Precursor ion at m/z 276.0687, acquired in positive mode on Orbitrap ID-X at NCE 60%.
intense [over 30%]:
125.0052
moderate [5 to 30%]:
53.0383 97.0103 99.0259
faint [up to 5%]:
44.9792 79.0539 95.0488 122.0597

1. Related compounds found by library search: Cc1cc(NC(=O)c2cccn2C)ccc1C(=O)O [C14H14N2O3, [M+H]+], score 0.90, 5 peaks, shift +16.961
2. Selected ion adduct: [M+H]+
3. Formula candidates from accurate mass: C14H13NO3S (-0.7 ppm), C11H14FNO4S (-4.8 ppm), C7H10FN7O2S (+4.9 ppm); 20 CHNOPSFCl formulas within 5 ppm
4. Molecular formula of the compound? C14H13NO3S
5. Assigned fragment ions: 125.0052 C6H5OS+; 99.0259 C5H7S+; 97.0103 C5H5S+; 79.0539 C6H7+
6. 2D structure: Cc1cc(NC(=O)c2cscc2C)ccc1C(=O)O
